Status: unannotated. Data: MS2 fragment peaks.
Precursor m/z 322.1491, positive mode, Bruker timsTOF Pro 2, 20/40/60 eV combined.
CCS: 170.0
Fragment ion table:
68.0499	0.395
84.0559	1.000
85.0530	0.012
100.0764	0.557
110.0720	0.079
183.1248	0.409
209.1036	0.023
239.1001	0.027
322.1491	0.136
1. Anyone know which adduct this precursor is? [M+H]+
2. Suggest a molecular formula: C12H18F3N5O2
3. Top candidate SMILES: C1(OC)CC(c2nncn2C)N(C(=O)NC(C)C(F)(F)F)C1
